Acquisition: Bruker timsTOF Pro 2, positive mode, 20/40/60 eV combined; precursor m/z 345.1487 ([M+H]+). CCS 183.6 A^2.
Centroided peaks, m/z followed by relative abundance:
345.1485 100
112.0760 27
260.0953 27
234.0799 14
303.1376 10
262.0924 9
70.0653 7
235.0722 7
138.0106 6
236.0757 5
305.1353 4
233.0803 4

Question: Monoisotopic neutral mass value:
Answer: 344.1404
Question: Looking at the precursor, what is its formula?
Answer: C18H22ClN4O+
Question: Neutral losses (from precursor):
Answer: C2H2O (ketene) to 303.1376
Question: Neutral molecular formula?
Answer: C18H21ClN4O
Question: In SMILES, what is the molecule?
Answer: CC(=O)N1CCN(c2nc(-c3ccccc3Cl)nc(C)c2C)CC1
